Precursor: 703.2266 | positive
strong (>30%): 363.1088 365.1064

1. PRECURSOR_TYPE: [2M+Na]+
2. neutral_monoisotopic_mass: 340.1190
3. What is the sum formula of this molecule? C16H21ClN2O4
4. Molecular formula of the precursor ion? C32H42Cl2N4NaO8+
5. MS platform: Bruker timsTOF Pro 2
6. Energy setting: 20 eV
7. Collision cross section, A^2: 246.8
